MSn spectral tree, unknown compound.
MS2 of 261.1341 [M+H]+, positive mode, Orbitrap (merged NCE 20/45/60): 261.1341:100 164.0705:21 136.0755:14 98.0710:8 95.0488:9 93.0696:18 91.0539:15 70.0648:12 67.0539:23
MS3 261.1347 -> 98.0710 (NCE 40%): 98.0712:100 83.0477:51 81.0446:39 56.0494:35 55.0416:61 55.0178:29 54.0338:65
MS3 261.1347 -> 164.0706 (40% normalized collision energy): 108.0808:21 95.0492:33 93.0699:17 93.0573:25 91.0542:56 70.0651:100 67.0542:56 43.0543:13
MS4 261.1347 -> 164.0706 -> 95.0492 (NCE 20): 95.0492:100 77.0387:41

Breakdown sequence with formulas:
C13H17N4O2+ -(C9H9NO2)-> C4H8N3+
C13H17N4O2+ -(C4H7N3)-> C9H10NO2+
- Formula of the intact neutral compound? C13H16N4O2
- What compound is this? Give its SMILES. CC(C)c1cc(C(=O)Nc2ccnn2C)cc(=O)[nH]1
